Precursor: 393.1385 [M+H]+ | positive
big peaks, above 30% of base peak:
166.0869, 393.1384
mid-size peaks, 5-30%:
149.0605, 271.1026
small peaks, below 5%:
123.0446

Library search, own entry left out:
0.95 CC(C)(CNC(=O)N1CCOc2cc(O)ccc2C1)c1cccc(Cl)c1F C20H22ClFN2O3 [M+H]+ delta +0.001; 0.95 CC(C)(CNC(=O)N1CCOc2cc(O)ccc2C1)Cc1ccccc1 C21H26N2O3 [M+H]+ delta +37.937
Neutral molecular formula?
C20H22ClFN2O3
Name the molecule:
N-[2-(2-chloro-4-fluorophenyl)-2-methylpropyl]-8-hydroxy-2,3,4,5-tetrahydro-1,4-benzoxazepine-4-carboxamide
Resolved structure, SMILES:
CC(C)(CNC(=O)N1CCOc2cc(O)ccc2C1)c1ccc(F)cc1Cl
Instrument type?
Bruker timsTOF Pro 2
Which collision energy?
20 eV
Collision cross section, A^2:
180.0
